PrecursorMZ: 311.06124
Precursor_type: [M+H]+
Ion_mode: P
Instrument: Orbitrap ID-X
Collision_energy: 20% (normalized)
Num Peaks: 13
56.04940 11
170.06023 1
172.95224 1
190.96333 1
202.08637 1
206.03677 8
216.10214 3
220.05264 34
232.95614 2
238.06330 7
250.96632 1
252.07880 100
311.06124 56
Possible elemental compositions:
C14H15ClN2O2S (-1.0 ppm), C7H14F4N4OS2 (-1.8 ppm), C8H10F3N6O2P (-4.9 ppm); 44 CHNOPSFCl formulas within 5 ppm
What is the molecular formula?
C14H15ClN2O2S
Annotation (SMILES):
COC(=O)C1=C(C)N(C)C(=S)NC1c1ccccc1Cl
